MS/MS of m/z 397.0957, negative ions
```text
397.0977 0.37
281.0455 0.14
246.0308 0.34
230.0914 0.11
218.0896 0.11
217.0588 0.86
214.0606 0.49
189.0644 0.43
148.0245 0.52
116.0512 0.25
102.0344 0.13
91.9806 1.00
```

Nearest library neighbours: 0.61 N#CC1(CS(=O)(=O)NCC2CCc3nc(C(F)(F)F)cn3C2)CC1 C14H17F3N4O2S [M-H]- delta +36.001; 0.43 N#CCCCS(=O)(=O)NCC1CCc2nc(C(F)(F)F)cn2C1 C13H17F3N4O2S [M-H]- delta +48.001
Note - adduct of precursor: [M-H]-
Empirical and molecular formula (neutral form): C17H17F3N4O2S
In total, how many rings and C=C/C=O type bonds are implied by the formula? 10
Translate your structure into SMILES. FC(F)(F)c1cn2c(n1)CCC(CNS(=O)(=O)Cc1cccc(C#N)c1)C2
Instrument: Bruker timsTOF Pro 2
Collision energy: 40 eV
CCS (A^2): 195.5
